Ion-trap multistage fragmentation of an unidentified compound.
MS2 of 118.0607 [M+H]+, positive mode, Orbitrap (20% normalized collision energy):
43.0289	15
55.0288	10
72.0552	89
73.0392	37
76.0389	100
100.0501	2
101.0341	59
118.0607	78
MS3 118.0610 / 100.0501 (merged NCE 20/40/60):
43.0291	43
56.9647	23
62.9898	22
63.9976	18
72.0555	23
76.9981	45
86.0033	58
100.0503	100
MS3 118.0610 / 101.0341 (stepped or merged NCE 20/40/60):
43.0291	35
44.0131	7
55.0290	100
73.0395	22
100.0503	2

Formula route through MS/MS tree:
C3H8N3O2+, minus H2O gives C3H6N3O+
C3H8N3O2+, minus H3N gives C3H5N2O2+
{"formula": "C3H7N3O2", "class": "Carboxylic acids and derivatives", "np_class": "Amino acids and Peptides > Small peptides > Aminoacids", "smiles": "NC(N)=NCC(=O)O", "name": "glycocyamine"}
